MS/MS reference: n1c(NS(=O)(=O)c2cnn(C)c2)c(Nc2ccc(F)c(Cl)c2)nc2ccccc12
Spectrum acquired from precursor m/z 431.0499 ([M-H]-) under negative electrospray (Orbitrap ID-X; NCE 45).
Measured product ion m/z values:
81.045,"4.4";
144.001,"10.4";
145.007,"44.3";
250.065,"12.8";
258.023,"7.1";
259.031,"13.4";
285.034,"100.0";
286.040,"23.5";
287.050,"3.5";
431.049,"19.0"
